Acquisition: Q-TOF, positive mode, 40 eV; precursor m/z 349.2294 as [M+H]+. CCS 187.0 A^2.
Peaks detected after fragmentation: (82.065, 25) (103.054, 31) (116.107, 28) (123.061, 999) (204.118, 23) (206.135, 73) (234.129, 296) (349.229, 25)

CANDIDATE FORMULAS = C20H29FN2O2 (+2.3 ppm), C19H34ClFO2 (-2.9 ppm), C23H28N2O (+5.6 ppm), C18H28F4N2 (+9.4 ppm); 22 CHNOPSFCl formulas within 10 ppm
FORMULA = C20H29FN2O2
PRECURSOR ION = C20H30FN2O2+
FRAGMENTS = 234.129 C14H17FNO+, 206.135 C13H17FN+, 123.061 C8H8F+, 103.054 C8H7+
SMILES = O=C(C1CCN(Cc2cc(F)ccc2C)CC1)N1CC(C)OC(C)C1
NAME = 4-{1-[(5-fluoro-2-methylphenyl)methyl]piperidine-4-carbonyl}-2,6-dimethylmorpholine
